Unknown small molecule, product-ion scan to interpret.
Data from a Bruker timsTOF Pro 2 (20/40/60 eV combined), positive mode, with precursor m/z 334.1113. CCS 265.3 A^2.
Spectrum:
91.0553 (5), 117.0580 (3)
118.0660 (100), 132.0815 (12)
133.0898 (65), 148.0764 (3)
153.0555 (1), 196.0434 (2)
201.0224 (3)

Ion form [M+H]+; neutral M computed as 334.1113 - 1.0073 = 333.1040.
Elemental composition C17H19NO4S (+1.6 ppm, RDBE 9), picked from 68 formulas within 10 ppm.
Main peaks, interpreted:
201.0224 C8H9O4S+, loss of C9H11N
133.0898 C9H11N+, loss of C8H9O4S
132.0815 C9H10N+, loss of C8H10O4S
118.0660 C8H8N+, loss of C9H12O4S
91.0553 C7H7+, loss of C10H13NO4S; benzyl/tropylium
So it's COc1ccc(S(=O)(=O)N2c3ccccc3CC2C)c(OC)c1, which fits C17H19NO4S.
